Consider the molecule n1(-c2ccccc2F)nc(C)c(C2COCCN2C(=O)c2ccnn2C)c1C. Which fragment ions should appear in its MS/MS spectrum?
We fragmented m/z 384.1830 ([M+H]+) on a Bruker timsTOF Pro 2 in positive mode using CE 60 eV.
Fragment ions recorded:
MAJOR, above 30% of base peak: [109.0402]
MODERATE, 5-30%: [136.0564 191.0984 [C11H12FN2+]]
MINOR, below 5%: [95.0298 [C6H4F+] 135.0486 148.0564 152.0825 162.0718 183.0919 [C12H11N2+] 189.0826 [C11H10FN2+] 203.0989 [C12H12FN2+] 233.1090 [C13H14FN2O+]]
CCS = 190.0
